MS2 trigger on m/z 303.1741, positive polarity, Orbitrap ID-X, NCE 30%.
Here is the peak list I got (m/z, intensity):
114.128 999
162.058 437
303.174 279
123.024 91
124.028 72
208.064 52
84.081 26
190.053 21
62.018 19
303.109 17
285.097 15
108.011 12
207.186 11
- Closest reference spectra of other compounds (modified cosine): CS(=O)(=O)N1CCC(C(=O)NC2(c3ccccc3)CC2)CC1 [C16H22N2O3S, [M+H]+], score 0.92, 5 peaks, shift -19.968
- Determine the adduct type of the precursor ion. [M+H]+
- Molecular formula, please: C14H26N2O3S
- In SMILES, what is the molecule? CC1CC(C)CN(C(=O)C2CCCN(S(C)(=O)=O)C2)C1
